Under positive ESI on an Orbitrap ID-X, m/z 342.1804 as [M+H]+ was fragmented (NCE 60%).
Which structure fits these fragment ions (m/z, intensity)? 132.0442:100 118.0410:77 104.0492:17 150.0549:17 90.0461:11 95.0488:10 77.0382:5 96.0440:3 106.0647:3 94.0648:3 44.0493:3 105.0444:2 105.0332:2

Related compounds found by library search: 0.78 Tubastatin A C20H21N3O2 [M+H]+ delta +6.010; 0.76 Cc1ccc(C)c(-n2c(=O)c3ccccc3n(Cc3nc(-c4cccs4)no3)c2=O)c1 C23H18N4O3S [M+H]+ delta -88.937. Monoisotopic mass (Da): 341.1739. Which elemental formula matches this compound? C19H23N3O3. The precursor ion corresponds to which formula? C19H24N3O3+. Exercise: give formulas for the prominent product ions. 150.0549 C8H8NO2+; 132.0442 C8H6NO+; 104.0492 C7H6N+; 96.0440 C5H6NO+; 95.0488 C6H7O+; 90.0461 C7H6+; 77.0382 C6H5+. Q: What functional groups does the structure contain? amide, urea, benzene ring. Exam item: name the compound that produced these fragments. Nexturastat A. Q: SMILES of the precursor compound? CCCCN(Cc1ccc(C(=O)NO)cc1)C(=O)Nc1ccccc1.
